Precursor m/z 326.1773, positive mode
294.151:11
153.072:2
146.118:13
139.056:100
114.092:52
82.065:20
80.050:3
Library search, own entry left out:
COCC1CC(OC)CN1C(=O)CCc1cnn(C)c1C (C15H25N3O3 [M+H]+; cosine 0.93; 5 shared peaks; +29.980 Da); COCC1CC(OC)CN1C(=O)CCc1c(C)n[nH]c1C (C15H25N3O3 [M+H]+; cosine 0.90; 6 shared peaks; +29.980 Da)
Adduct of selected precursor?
[M+H]+
Monoisotopic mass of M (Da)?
325.1689
Molecular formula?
C17H24FNO4
Label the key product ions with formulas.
294.151 C16H21FNO3+, 146.118 C7H16NO2+, 139.056 C8H8FO+, 114.092 C6H12NO+, 82.065 C5H8N+
Groups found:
amide, methoxy, benzene ring, pyrrolidine, aryl fluoride
Structure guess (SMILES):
COCC1CC(OC)CN1C(=O)CCc1ccc(OC)c(F)c1
MS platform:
Bruker timsTOF Pro 2
Which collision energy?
40 eV
Collision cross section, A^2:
167.4
